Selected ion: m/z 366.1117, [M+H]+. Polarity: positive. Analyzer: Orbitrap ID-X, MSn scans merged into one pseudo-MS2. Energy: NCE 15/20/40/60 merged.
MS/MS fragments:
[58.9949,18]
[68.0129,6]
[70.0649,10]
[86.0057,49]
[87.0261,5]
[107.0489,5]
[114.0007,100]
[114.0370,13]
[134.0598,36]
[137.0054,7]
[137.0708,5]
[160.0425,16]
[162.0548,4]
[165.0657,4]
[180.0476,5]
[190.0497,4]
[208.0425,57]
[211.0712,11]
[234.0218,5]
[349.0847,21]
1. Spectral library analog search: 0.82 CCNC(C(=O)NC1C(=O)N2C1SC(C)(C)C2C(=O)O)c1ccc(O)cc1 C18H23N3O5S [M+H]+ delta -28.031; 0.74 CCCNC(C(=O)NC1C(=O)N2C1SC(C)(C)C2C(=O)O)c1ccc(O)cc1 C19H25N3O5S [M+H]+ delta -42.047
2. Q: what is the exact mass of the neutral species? 365.1045
3. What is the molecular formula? C16H19N3O5S
4. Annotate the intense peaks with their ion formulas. 208.0425 C10H10NO2S+; 134.0598 C8H8NO+; 114.0007 C4H4NOS+
5. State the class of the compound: Lactams / Beta lactams
6. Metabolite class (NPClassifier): Amino acids and Peptides; β-lactams; Penicillins
7. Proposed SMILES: CC1(C)SC2C(NC(=O)C(N)c3ccc(O)cc3)C(=O)N2C1C(=O)O
8. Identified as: amoxicillin
